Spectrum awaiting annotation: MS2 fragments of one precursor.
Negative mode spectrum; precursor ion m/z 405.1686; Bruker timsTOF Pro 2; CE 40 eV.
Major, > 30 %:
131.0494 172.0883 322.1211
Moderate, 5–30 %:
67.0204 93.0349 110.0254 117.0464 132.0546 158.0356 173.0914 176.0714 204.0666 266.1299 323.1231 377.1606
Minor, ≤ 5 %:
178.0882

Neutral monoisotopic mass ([M-H]-): 405.1686 + 1.0073 = 406.1759 Da
Neutral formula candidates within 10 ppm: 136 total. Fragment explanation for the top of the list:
C14H28ClN8O2P -0.6 ppm, 94%
C12H24FN10O3P +1.1 ppm, 100%
C21H22N6O3 +1.3 ppm, 100%
C18H23FN6O4 -1.5 ppm, 97%
Result: C21H22N6O3 (+1.3 ppm, RDBE 14). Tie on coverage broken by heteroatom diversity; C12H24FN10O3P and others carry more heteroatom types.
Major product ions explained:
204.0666 C11H10NO3-, loss of C10H11N5
176.0714 C10H10NO2-, loss of C11H11N5O
131.0494 C9H7O-, loss of C12H14N6O2
110.0254 C5H4NO2-, loss of C16H17N5O
93.0349 C6H5O-, loss of C15H16N6O2
67.0204 C4H3O-, loss of C17H18N6O2
Interpreted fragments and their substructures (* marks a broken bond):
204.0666 *C(=O)C1CCN(C(=O)c2ccco2)CC1
176.0714 *C1CCN(C(=O)c2ccco2)CC1
110.0254 *N(*)C(=O)c1ccco1
67.0204 *c1ccco1
Compound: O=C(Nc1cccc(-c2nnnn2C2CC2)c1)C1CCN(C(=O)c2ccco2)CC1; Formula: C21H22N6O3
